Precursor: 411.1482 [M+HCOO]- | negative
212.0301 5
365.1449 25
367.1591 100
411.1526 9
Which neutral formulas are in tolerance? C17H20F2N4O3 (-1.0 ppm), C11H21F2N8O2P (+1.9 ppm), C11H26Cl2F2N6O (-3.6 ppm), C19H27ClN2OS (-8.9 ppm); 88 CHNOPSFCl formulas within 10 ppm
Neutral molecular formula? C17H20F2N4O3
Present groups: amide, pyridine, morpholine
Please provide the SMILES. CC1CN(C(=O)c2ccc3nnc(C(F)F)n3c2)CC2(CCOCC2)O1
Instrument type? Bruker timsTOF Pro 2
Energy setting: 20 eV
CCS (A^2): 190.6
